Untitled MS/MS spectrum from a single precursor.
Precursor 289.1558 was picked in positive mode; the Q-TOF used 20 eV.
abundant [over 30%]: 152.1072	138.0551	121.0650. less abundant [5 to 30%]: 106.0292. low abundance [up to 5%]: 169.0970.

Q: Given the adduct [M+H]+, what is the neutral mass? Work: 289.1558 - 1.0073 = 288.1485 Da.
Filtering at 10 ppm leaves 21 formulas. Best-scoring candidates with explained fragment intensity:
C13H21FN2O4 0.0 ppm, 88%
C16H20N2O3 +3.9 ppm, 100%
C10H21N6O2P +7.5 ppm, 100%
C9H17FN8O2 +9.3 ppm, 100%
Candidate C16H20N2O3 preferred (+3.9 ppm, RDBE 8); candidates such as C10H21N6O2P achieve the same coverage only with more heteroatom kinds.
Formulas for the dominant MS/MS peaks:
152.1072 C9H14NO+, loss of C7H7NO2
138.0551 C7H8NO2+, loss of C9H13NO
121.0650 C8H9O+, loss of C8H12N2O2
106.0292 C6H4NO+, loss of C10H17NO2
Fragment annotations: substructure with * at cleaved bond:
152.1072 *N(C)C(C)c1cccc(O)c1
138.0551 *Cc1c[nH]c(C(=O)OC)c1
121.0650 *C(C)c1cccc(O)c1
106.0292 *Cc1c[nH]c(C(*)=O)c1
Compound: COC(=O)c1cc(CN(C)C(C)c2cccc(O)c2)c[nH]1; Formula: C16H20N2O3
